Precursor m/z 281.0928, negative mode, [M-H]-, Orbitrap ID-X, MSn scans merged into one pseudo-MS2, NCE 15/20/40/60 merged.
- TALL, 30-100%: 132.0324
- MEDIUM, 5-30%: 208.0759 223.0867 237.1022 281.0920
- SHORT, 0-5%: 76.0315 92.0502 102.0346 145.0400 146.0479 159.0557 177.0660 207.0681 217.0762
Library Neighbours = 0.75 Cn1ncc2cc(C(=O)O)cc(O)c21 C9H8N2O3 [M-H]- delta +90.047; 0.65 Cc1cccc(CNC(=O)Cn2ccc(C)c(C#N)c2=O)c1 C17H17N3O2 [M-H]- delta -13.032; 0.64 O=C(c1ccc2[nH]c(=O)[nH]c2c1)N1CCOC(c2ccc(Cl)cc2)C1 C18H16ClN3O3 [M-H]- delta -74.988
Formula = C16H14N2O3
Fragments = 223.0867 C14H11N2O-; 208.0759 C14H10NO-; 132.0324 C7H4N2O-
Name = bendazac
Smiles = O=C(O)COc1nn(Cc2ccccc2)c2ccccc12
